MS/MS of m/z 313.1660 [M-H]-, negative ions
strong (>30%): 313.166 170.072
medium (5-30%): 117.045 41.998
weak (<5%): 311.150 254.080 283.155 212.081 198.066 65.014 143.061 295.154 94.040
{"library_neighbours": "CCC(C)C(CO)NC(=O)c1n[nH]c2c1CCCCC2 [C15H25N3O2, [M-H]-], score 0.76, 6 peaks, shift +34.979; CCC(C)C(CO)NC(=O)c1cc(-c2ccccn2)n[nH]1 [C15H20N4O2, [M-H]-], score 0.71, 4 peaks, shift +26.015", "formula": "C17H22N4O2", "precursor_ion": "C17H21N4O2-", "fragments": "283.155 C16H19N4O-; 170.072 C10H8N3-; 117.045 C7H5N2-; 41.998 CNO-", "rdbe": "9", "groups": "amide; alcohol; aniline nitrogen; benzene ring; pyrimidine", "smiles": "CCC(C)C(CO)NC(=O)c1cccc(Nc2ncccn2)c1", "instrument": "Orbitrap ID-X, MSn scans merged into one pseudo-MS2", "collision_energy": "stepped or merged NCE 20/30/40/45/60"}
